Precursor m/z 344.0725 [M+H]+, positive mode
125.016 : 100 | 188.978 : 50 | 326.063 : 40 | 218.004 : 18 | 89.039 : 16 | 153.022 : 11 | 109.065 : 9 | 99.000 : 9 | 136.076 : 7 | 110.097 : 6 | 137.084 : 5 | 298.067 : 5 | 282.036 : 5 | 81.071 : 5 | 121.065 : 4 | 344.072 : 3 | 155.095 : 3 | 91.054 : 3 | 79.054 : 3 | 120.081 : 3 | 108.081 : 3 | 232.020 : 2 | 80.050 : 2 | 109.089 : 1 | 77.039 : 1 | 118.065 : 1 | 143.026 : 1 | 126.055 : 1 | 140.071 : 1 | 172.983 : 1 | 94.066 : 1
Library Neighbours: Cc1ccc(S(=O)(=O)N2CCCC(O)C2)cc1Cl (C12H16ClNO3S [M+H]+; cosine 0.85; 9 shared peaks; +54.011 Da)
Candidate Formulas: C10H15F2N3O6S (+0.8 ppm), C15H18ClNO4S (+2.1 ppm), C13H9N7O5 (-3.8 ppm), C8H10ClF4N9 (-9.2 ppm), C11H20ClFN3O2PS (-10.0 ppm); 98 CHNOPSFCl formulas within 10 ppm
Formula: C15H18ClNO4S
Fragments: 326.063 C15H17ClNO3S+; 218.004 C8H9ClNO2S+; 188.978 C7H6ClO2S+; 136.076 C8H10NO+; 125.016 C7H6Cl+; 110.097 C7H12N+; 109.065 C7H9O+; 89.039 C7H5+
Smiles: Cc1cc(S(=O)(=O)N2CC(C(=O)O)C(C3CC3)C2)ccc1Cl
Instrument: Bruker timsTOF Pro 2
Collision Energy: 20/40/60 eV combined
Ccs: 174.9
